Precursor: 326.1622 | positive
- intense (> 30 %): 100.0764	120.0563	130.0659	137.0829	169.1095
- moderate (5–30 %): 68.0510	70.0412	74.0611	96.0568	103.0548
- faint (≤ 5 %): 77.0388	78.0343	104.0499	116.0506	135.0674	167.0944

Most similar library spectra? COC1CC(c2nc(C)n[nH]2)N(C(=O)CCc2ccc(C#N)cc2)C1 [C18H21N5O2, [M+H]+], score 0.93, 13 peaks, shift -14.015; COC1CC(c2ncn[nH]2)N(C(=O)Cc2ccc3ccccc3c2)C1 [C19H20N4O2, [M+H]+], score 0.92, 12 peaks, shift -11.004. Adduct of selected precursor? [M+H]+. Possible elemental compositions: C13H27NO6S (-3.0 ppm), C17H19N5O2 (+3.2 ppm), C9H20F5N5O2 (+3.7 ppm), C14H23N5O2S (-7.1 ppm); 30 CHNOPSFCl formulas within 10 ppm. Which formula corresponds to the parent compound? C17H19N5O2. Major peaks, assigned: 169.1095 C7H13N4O+; 137.0829 C6H9N4+; 130.0659 C9H8N+. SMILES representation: COC1CC(c2ncn[nH]2)N(C(=O)CCc2ccc(C#N)cc2)C1. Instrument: Bruker timsTOF Pro 2. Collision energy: 40 eV. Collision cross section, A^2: 171.8.
